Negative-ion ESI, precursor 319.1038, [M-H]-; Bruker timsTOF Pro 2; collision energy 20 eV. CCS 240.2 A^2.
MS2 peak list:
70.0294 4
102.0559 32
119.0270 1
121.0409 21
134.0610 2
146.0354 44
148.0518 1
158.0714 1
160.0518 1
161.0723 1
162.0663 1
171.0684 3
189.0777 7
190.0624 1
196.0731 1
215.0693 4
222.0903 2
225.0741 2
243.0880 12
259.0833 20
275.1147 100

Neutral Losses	CO2 (carbon dioxide) to 275.1147
Formula	C14H16N4O5
Smiles	COC(C)(C(=O)O)C(=O)NCCc1noc(-c2ccccn2)n1
Name	2-methoxy-2-methyl-2-({2-[5-(pyridin-2-yl)-1,2,4-oxadiazol-3-yl]ethyl}carbamoyl)acetic acid
